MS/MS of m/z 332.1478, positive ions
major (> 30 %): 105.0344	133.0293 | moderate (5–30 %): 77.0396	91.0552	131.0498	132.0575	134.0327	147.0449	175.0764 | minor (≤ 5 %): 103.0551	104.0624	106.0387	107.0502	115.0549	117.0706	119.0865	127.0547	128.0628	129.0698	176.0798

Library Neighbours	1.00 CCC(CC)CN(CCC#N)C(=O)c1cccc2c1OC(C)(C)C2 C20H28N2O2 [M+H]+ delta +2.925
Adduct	[M+H]+
Formula	C16H20F3NO3
Smiles	CCC(NC(=O)c1cccc2c1OCC2(C)C)C(O)C(F)(F)F
Name	3,3-dimethyl-N-(1,1,1-trifluoro-2-hydroxypentan-3-yl)-2,3-dihydro-1-benzofuran-7-carboxamide
Instrument	Bruker timsTOF Pro 2
Collision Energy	60 eV
